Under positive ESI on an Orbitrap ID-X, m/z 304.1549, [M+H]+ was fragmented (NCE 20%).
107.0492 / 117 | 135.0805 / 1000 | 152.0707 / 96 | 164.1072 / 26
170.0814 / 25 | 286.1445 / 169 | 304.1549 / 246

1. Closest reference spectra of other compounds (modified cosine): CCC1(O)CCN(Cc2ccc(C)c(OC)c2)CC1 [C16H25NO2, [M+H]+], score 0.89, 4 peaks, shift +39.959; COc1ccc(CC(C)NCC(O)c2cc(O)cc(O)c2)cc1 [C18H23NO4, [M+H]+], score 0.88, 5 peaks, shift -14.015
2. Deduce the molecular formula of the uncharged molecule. C17H21NO4
3. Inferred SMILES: CC(Cc1ccc(O)cc1)NCC(O)c1cc(O)cc(O)c1
4. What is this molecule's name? fenoterol
